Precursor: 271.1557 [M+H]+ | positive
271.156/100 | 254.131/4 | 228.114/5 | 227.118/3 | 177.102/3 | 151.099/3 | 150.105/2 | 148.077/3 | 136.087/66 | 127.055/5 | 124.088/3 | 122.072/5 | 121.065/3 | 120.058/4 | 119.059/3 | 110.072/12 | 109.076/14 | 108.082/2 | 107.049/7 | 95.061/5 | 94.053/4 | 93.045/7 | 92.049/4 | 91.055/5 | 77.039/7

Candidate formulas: C15H18N4O (+1.3 ppm), C13H23N2O2P (-4.8 ppm), C8H15FN10 (+7.1 ppm), C9H20F2N4O3 (-7.1 ppm); 16 CHNOPSFCl formulas within 10 ppm. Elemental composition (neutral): C15H18N4O. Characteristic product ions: 91.055 = benzyl/tropylium; 77.039 = phenyl. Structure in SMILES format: Cc1cncnc1N1CCNC(c2ccc(O)cc2)C1. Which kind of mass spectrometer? Bruker timsTOF Pro 2. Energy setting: stepped 20/40/60 eV. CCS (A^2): 166.7.
